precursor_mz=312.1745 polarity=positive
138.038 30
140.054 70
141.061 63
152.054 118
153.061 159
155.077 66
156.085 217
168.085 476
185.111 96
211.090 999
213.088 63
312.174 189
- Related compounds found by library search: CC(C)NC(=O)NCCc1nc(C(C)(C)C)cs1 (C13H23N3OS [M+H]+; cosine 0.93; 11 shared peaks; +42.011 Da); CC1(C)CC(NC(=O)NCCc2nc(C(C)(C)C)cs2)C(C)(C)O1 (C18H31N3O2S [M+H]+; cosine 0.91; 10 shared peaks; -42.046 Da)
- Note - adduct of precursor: [M+H]+
- What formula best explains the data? C15H25N3O2S
- Assign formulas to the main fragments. 211.090 C10H15N2OS+, 168.085 C9H14NS+, 156.085 C8H14NS+
- In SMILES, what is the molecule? CC(C)(C)c1csc(CCNC(=O)NC2CCOCC2)n1
- Which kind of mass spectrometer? Bruker timsTOF Pro 2
- CE: stepped 20/40/60 eV
- Collision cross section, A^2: 177.3
